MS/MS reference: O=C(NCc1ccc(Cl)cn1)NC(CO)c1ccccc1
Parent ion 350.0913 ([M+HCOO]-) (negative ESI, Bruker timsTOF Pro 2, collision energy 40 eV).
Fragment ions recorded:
Dominant, over 30% | 167.001 [C7H4ClN2O-] 118.064 118.067 [C8H8N-]
Intermediate, 5 to 30% | 104.050 [C7H6N-] 274.077 [C14H13ClN3O-] 105.045 [C6H5N2-] 77.042 168.030 139.004
